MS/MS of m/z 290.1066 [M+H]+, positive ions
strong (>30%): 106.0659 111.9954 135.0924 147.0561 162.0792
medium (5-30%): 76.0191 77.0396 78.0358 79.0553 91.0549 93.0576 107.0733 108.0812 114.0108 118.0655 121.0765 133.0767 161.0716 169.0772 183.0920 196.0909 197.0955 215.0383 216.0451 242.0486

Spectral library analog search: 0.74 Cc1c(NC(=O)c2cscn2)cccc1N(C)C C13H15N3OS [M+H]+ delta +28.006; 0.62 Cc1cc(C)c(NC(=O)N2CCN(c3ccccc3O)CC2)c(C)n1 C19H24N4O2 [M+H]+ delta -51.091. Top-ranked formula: C15H16ClN3O. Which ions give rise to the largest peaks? 135.0924 C8H11N2+; 111.9954 C5H3ClN+; 106.0659 C7H8N+. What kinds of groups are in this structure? amide, aniline nitrogen, benzene ring, pyridine, aryl chloride. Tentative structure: N(C(=O)c1ccc(Cl)cn1)c1cccc(N(C)C)c1C. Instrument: Bruker timsTOF Pro 2. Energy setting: 60 eV. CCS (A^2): 172.1.
